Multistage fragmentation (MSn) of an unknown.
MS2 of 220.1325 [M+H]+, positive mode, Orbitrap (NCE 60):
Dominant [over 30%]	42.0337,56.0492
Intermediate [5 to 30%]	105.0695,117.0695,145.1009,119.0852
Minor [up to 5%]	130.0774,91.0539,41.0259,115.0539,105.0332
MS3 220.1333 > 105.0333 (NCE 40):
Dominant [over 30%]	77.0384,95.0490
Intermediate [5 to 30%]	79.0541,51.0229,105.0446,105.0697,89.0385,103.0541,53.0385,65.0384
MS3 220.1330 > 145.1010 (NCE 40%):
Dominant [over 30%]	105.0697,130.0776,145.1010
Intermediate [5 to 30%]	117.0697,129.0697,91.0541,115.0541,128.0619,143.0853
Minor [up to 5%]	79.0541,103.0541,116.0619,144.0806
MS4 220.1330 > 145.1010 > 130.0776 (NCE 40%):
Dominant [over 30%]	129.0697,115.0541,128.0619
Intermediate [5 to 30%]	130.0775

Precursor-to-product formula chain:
C13H18NO2+ -(C6H13NO)-> C7H5O+
C13H18NO2+ -(C2H5NO2)-> C11H13+ -(CH3)-> C10H10+
formula	C13H17NO2
smiles	Cc1ccc(C2(C(=O)O)CCNCC2)cc1
